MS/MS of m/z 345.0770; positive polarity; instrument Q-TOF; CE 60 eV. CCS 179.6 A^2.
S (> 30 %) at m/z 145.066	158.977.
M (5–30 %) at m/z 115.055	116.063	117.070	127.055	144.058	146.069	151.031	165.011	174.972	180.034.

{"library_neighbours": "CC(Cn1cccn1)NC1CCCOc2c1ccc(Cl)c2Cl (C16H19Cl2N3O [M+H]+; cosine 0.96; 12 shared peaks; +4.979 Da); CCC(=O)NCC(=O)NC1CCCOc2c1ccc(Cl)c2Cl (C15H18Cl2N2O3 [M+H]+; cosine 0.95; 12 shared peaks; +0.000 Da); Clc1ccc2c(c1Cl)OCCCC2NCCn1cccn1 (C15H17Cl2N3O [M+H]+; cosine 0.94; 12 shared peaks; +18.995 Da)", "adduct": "[M+H]+", "candidate_formulas": "C15H18Cl2N2O3 (+0.8 ppm), C13H22ClFO3S2 (+4.2 ppm), C12H22FO4PS2 (+4.7 ppm), C12H18ClFO8 (+6.7 ppm), C22H13FOS (+7.6 ppm); 117 CHNOPSFCl formulas within 10 ppm", "formula": "C15H18Cl2N2O3", "fragments": "174.972 C7H5Cl2O+, 158.977 C7H5Cl2+, 145.066 C10H9O+", "smiles": "C1CCOc2c(ccc(Cl)c2Cl)C1NC(=O)C(C)NC(C)=O", "name": "N-(8,9-dichloro-2,3,4,5-tetrahydro-1-benzoxepin-5-yl)-2-acetamidopropanamide"}
